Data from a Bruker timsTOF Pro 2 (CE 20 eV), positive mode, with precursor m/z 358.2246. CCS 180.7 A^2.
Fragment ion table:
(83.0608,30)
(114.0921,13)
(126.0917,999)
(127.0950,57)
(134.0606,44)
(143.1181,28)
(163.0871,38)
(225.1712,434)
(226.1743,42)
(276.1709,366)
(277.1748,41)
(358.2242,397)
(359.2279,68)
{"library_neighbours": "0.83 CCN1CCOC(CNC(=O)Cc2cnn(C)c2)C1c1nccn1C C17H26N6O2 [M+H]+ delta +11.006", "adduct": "[M+H]+", "neutral_mass": "357.2165", "formula": "C19H27N5O2", "smiles": "CCN1CCOC(CNC(=O)Cc2ccncc2C)C1c1nccn1C"}
